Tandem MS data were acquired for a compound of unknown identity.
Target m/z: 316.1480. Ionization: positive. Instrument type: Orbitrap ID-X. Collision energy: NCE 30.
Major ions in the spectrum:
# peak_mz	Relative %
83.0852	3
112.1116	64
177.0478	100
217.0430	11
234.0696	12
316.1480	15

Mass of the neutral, [M+H]+ basis: 316.1480 - 1.0073 = 315.1407 Da
5 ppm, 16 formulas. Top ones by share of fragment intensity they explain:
C11H20F3N3O4 +0.4 ppm, 66%
C17H21N3OS +0.6 ppm, 66%
C12H24F2NO4P -1.2 ppm, 66%
C16H23ClFNO2 +1.9 ppm, 66%
C15H23FNO3P +2.4 ppm, 66%
Coverage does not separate C17H21N3OS from C11H20F3N3O4; the formula is C17H21N3OS (+0.6 ppm, RDBE 9).
Top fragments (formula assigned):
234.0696 C11H12N3OS+, loss of C6H10
217.0430 C11H9N2OS+, loss of C6H13N
177.0478 C9H9N2S+, loss of C8H13NO
112.1116 C7H14N+, loss of C10H8N2OS
Parts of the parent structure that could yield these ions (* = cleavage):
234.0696 *NCC(=O)Nc1nc(-c2ccccc2)cs1
217.0430 *CC(=O)Nc1nc(-c2ccccc2)cs1
177.0478 *Nc1nc(-c2ccccc2)cs1
112.1116 *CNC1CCCCC1
Everything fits s1cc(-c2ccccc2)nc1NC(=O)CNC1CCCCC1, a C17H21N3OS molecule.
